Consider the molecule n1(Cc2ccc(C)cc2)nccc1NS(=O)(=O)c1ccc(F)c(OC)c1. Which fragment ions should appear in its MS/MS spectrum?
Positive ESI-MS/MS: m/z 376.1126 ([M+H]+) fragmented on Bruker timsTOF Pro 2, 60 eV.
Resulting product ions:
# intense, >30%
105.070
# moderate, 5-30%
77.039; 79.055; 103.055
CCS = 186.9
